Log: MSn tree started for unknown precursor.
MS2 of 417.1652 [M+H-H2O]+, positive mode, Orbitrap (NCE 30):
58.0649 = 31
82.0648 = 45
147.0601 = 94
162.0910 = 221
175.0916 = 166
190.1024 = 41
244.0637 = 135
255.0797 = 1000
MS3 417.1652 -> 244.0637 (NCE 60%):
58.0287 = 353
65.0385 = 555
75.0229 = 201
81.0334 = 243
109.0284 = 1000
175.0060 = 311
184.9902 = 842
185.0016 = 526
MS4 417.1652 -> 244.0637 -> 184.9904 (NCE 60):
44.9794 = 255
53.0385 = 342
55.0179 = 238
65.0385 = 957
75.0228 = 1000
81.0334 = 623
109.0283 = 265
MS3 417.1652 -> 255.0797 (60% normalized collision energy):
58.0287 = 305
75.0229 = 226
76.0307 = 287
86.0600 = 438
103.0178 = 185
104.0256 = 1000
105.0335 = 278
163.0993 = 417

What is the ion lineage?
C22H26FN2O3S+ -(C11H11F)-> C11H15N2O3S+
Which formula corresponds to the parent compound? C22H27FN2O4S. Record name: N-ethyl-3-({4-[(2-fluorophenyl)methyl]-4-hydroxypiperidin-1-yl}sulfonyl)-N-methylbenzamide. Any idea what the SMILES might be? CCN(C)C(=O)c1cccc(S(=O)(=O)N2CCC(O)(Cc3ccccc3F)CC2)c1.
